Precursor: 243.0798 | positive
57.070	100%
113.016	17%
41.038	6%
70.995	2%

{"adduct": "[M+H]+", "candidate_formulas": "C10H14N2O3S (0.0 ppm), C8H8F2N6O (-1.0 ppm), C10H11F5O (-2.0 ppm), C8H16FO5P (+2.4 ppm), C18H10O (-2.6 ppm); 13 CHNOPSFCl formulas within 5 ppm", "formula": "C10H14N2O3S", "smiles": "CC(C)(C)C(=O)Nc1nc(CC(=O)O)cs1", "instrument": "Orbitrap ID-X", "collision_energy": "60% (normalized)"}
